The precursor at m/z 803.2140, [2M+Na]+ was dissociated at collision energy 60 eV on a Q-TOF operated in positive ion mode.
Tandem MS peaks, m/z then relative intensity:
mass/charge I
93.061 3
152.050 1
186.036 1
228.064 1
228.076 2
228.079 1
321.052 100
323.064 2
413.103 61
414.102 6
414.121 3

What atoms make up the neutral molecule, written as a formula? C21H15FN4O3
SMILES: O=C(Nc1ncccc1OCc1ccncc1)c1cc(-c2ccccc2F)on1
